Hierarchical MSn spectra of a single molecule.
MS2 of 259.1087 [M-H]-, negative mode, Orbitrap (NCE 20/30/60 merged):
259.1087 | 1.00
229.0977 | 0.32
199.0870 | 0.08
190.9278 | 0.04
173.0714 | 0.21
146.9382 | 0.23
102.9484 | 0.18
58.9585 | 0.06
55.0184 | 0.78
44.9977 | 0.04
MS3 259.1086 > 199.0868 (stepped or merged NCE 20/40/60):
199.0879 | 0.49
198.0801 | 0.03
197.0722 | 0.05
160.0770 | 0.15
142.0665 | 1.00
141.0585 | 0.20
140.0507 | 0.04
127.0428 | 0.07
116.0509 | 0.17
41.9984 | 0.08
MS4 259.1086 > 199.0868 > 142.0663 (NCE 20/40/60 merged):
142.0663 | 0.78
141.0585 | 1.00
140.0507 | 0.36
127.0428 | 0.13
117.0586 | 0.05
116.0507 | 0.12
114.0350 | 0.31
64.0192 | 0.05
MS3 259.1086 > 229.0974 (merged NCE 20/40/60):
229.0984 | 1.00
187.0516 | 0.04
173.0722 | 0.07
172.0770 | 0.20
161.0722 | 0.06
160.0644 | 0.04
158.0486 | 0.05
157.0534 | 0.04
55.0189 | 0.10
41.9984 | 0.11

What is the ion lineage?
C14H15N2O3- -(C2H4O2)-> C12H11N2O- -(C2H3NO)-> C10H8N-
C14H15N2O3- -(CH2O)-> C13H13N2O2-
FORMULA	C14H16N2O3
SMILES	CN1Cc2c(NC(=O)C3(C)COC3)cccc2C1=O
